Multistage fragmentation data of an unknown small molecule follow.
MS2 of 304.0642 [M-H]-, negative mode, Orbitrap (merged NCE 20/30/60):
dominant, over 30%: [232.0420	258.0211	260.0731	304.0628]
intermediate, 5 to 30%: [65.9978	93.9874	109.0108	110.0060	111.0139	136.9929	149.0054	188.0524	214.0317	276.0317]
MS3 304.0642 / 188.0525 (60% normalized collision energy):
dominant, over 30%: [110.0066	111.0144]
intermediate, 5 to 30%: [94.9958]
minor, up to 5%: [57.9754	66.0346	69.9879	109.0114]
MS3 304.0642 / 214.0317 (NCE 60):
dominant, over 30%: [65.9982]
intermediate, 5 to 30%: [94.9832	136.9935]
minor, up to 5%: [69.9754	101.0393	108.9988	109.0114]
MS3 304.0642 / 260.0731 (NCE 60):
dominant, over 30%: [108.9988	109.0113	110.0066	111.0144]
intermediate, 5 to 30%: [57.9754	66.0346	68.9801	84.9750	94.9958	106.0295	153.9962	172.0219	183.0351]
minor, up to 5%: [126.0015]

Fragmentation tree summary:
C15H14NO4S-, minus C4H4O4 gives C11H10NS-
C15H14NO4S-, minus C3H6O3 gives C12H8NOS-
C15H14NO4S-, minus CO2 gives C14H14NO2S-
{"formula": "C15H15NO4S", "smiles": "CCOC(=O)c1c(C)[nH]c(=O)c(Sc2ccccc2)c1O"}
